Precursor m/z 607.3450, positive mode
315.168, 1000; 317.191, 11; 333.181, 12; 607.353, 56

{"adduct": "[2M+Na]+", "neutral_mass": "292.1787", "formula": "C16H24N2O3", "instrument": "Bruker timsTOF Pro 2", "collision_energy": "stepped 20/40/60 eV"}
